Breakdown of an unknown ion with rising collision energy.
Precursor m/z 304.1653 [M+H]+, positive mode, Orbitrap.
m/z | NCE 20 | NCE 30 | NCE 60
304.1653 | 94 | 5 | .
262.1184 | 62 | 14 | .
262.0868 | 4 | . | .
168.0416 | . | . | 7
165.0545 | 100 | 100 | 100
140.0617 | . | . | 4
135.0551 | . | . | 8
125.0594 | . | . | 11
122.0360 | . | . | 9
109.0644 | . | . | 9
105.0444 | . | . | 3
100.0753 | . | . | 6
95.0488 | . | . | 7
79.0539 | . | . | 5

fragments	262.1184 C13H16N3O3+, 165.0545 C9H9O3+, 125.0594 C7H9O2+
formula	C16H21N3O3
smiles	C(C)(C)n1nc(C)cc1NC(=O)c1cc(OC)ccc1OC
